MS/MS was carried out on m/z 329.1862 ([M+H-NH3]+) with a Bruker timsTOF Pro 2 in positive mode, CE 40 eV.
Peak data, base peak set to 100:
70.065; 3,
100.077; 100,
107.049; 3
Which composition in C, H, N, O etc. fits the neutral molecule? C19H27N3O3
Indicative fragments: 100.077 = methylene-morpholinium
What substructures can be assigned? amide; primary amine; tertiary amine; benzene ring; piperidine; morpholine
Output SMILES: NC1CC2(CCN(C(=O)CN3CCOCC3)CC2)Oc2ccccc21
